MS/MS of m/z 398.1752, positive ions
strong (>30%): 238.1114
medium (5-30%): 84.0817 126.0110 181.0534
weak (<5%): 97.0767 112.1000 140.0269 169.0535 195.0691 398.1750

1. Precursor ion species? [M+H]+
2. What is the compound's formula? C21H24ClN5O
3. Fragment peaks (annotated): 238.1114 C12H17ClN3+, 181.0534 C9H10ClN2+, 126.0110 C6H5ClN+
4. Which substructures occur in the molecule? tertiary amine, benzene ring, pyridine, piperazine, aryl chloride
5. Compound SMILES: Cc1ccc(-c2noc(C(C)N3CCN(Cc4ccncc4Cl)CC3)n2)cc1
6. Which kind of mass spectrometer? Bruker timsTOF Pro 2
7. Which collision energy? stepped 20/40/60 eV
8. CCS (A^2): 198.6
